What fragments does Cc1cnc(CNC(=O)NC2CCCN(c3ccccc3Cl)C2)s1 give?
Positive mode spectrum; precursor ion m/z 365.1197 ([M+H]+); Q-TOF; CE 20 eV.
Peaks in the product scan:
STRONG: 129.0484 [C5H9N2S+] 237.0796 [C12H14ClN2O+] | MEDIUM: 112.0221 [C5H6NS+] 155.0277 [C6H7N2OS+] 194.0733 [C11H13ClN+] 211.1002 [C11H16ClN2+] 365.1208 [C17H22ClN4OS+]
CCS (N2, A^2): 184.7
